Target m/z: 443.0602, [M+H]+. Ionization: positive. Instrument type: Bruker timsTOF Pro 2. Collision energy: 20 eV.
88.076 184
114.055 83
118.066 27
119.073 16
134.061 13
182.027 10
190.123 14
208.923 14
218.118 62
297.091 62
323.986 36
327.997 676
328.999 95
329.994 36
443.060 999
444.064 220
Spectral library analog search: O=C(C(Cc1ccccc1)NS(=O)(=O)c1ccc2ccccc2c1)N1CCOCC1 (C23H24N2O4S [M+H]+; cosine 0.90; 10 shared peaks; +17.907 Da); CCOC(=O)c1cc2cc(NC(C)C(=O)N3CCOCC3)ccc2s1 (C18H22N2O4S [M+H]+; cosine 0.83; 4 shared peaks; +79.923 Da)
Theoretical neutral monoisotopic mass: 442.0521
Possible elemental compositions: C18H12ClFN8OS (+0.4 ppm), C19H20Cl2N2O4S (+1.9 ppm), C13H20FN4O6PS2 (-3.8 ppm); 375 CHNOPSFCl formulas within 10 ppm
Anyone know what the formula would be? C19H20Cl2N2O4S
Which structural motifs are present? amide; sulfonamide; benzene ring; morpholine; aryl chloride
Compound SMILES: O=C(C(Cc1ccccc1)NS(=O)(=O)c1c(Cl)cccc1Cl)N1CCOCC1
